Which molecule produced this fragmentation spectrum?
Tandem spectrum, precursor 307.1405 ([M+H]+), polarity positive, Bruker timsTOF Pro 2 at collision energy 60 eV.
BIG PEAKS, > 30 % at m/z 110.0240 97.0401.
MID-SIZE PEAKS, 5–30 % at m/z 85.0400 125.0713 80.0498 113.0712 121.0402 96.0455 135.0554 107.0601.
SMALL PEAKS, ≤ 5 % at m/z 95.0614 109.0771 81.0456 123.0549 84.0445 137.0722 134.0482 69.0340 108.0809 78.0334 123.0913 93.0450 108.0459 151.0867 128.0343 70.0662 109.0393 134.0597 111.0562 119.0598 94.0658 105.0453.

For [M+H]+ the neutral molecule weighs 307.1405 - 1.0073 = 306.1332.
My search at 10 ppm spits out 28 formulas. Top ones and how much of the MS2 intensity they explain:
C14H18N4O4 +1.4 ppm, 100%
C12H20F2N4OS +2.1 ppm, 100%
C12H17F3N4O2 +9.4 ppm, 100%
Result: C14H18N4O4 (+1.4 ppm, RDBE 8). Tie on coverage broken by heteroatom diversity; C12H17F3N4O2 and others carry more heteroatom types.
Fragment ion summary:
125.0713 C6H9N2O+, loss of C8H10N2O3
110.0240 C5H4NO2+, loss of C9H15N3O2
97.0401 C4H5N2O+, loss of C10H14N2O3
85.0400 C3H5N2O+, loss of C11H14N2O3
80.0498 C5H6N+, loss of C9H13N3O4
Bond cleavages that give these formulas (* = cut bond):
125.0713 *C(*)Oc1cnn(CC)c1
110.0240 *C(=O)c1nocc1C
97.0401 *Cn1cc(O*)cn1
85.0400 *Oc1cnn(*)c1
So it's CCn1cc(OC2COCC2NC(=O)c2nocc2C)cn1, which fits C14H18N4O4.
